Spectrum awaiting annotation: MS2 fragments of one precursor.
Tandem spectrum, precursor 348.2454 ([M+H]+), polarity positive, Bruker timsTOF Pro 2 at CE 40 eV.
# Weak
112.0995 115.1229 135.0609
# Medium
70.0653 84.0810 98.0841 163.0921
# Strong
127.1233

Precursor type [M+H]+; M(neutral) = 348.2454 - 1.0073 = 347.2381 Da.
Formula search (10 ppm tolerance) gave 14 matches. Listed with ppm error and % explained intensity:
C20H30FN3O +2.4 ppm, 100%
C12H29N9O3 -3.5 ppm, 92%
C23H29N3 +5.7 ppm, 92%
In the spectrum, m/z 163.0921 is attributed to C11H12F+ from C20H30FN3O, which C23H29N3 cannot reproduce.
Since C20H30FN3O explains more fragment intensity than any rival, it was chosen (+2.4 ppm, RDBE 7).
Fragment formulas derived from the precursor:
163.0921 C11H12F+, loss of C9H19N3O
127.1233 C7H15N2+, loss of C13H16FNO
98.0841 C5H10N2+, loss of C15H21FNO
84.0810 C5H10N+, loss of C15H21FN2O
70.0653 C4H8N+, loss of C16H23FN2O
Here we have 3-(4-ethylpiperazin-1-yl)-N-(5-fluoro-2-methyl-1,2,3,4-tetrahydronaphthalen-1-yl)propanamide, C20H30FN3O, whose SMILES is c12cccc(F)c1CCC(C)C2NC(=O)CCN1CCN(CC)CC1.
